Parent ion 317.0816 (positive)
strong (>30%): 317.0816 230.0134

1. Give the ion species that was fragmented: [M+H]+
2. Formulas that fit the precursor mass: C13H12N6O2S (+0.2 ppm), C14H18Cl2N2O2 (-0.7 ppm), C9H14F6O5 (-0.7 ppm), C9H17FN2O7S (+0.9 ppm); 38 CHNOPSFCl formulas within 5 ppm
3. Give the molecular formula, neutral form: C14H18Cl2N2O2
4. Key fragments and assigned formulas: 230.0134 C10H10Cl2NO+
5. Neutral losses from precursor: C4H9NO (morpholine) to 230.0134
6. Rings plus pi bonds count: 6
7. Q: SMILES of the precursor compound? O=C(NCCCN1CCOCC1)c1cc(Cl)ccc1Cl
8. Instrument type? Orbitrap ID-X
9. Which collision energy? NCE 20%
